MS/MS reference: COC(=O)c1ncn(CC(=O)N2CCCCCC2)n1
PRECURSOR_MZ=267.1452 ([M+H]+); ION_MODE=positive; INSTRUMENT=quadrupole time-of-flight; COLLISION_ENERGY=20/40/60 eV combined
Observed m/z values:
81.0708 (3, C6H9+), 98.0971 (86, C6H12N+), 112.1127 (13, C7H14N+), 140.1076 (20, C8H14NO+), 235.1198 (100, C11H15N4O2+), 253.1302 (12, C11H17N4O3+), 267.1460 (57, C12H19N4O3+)
